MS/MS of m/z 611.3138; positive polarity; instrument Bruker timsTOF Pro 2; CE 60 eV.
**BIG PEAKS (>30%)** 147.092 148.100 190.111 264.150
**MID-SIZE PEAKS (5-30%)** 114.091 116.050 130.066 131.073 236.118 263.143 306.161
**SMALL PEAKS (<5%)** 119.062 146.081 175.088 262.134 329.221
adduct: [2M+H]+
formula: C19H19N3O
precursor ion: C38H39N6O2+
fragments: 264.150 C17H18N3+; 236.118 C15H14N3+; 148.100 C9H12N2+; 147.092 C9H11N2+; 131.073 C9H9N+
smiles: CC(=O)N1CCCN(Cc2cccc(C#N)c2)c2ccccc21
